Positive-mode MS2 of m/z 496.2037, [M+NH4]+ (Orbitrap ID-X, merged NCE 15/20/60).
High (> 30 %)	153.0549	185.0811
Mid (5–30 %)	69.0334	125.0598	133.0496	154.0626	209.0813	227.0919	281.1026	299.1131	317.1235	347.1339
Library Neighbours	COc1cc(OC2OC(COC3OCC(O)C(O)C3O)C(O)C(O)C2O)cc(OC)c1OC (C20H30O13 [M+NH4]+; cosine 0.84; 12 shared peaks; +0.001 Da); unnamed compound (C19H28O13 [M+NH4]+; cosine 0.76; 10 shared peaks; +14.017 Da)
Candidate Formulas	C21H25F2N6O3P (+1.0 ppm), C27H28Cl2N4 (+1.6 ppm), C26H22N8S (+2.2 ppm), C20H30O13 (+2.6 ppm), C22H28ClFN6OS (-4.0 ppm); 163 CHNOPSFCl formulas within 5 ppm
Formula	C20H30O13
Fragments	317.1235 C14H21O8+, 281.1026 C14H17O6+, 227.0919 C11H15O5+, 209.0813 C11H13O4+, 185.0811 C9H13O4+, 154.0626 C8H10O3+, 153.0549 C8H9O3+, 125.0598 C7H9O2+
Groups	alcohol, methoxy, glycoside, benzene ring
Smiles	C1(OCC2OC(Oc3cc(OC)c(OC)c(OC)c3)C(O)C(O)C2O)OCC(O)(CO)C1O
Name	Kelampayoside A
Reported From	Nauclea orientalis, Betula maximowicziana, Betula ermanii, Acer saccharum and others
